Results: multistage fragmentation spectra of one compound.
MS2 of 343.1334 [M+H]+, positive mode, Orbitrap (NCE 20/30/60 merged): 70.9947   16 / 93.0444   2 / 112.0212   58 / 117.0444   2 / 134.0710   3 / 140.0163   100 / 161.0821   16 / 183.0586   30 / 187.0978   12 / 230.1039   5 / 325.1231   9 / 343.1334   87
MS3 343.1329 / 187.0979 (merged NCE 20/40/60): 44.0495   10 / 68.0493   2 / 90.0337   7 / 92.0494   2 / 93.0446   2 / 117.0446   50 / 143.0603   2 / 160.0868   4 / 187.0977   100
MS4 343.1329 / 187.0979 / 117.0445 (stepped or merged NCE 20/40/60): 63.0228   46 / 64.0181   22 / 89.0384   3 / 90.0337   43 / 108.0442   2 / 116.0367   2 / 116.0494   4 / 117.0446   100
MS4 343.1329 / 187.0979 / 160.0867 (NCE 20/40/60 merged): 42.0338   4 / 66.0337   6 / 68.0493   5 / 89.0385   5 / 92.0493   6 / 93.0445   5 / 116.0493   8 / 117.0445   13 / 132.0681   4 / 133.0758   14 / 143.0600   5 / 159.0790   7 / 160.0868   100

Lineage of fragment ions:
C16H19N6OS+, minus C6H8N2OS gives C10H11N4+, minus CHN gives C9H10N3+
1. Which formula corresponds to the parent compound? C16H18N6OS
2. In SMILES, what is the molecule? Cc1nc(C)c(C(=O)NCCNc2cc(-n3cccc3)ncn2)s1
